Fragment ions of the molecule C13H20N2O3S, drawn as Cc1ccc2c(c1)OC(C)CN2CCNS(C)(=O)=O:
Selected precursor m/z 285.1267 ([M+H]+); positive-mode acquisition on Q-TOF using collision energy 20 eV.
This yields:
285.1277 100 [C13H21N2O3S+] / 163.0999 37 [C10H13NO+] / 176.1078 16 [C11H14NO+] / 190.1234 16 [C12H16NO+] / 206.1420 13 [C12H18N2O+] / 122.0275 10 [C3H8NO2S+] / 146.0969 6 [C10H12N+] / 162.0916 2 [C10H12NO+]
CCS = 163.1
